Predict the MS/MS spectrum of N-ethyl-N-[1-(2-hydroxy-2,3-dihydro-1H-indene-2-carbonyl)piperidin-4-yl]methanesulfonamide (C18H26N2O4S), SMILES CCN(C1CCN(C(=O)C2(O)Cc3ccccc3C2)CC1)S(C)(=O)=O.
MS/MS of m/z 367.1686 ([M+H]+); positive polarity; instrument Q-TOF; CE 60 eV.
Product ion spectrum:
67.055  17% C5H7+
70.066  8% C4H8N+
78.985  13% CH3O2S+
82.066  13% C5H8N+
84.081  100% C5H10N+
96.012  19% CH6NO2S+
98.097  15% C6H12N+
99.056  66%
99.104  13% C6H13N+
105.070  19% C8H9+
115.055  58% C9H7+
127.087  89%
133.065  28% C9H9O+
143.050  27% C10H7O+
162.059  19% C6H12NO2S+
205.064  17% C7H13N2O3S+
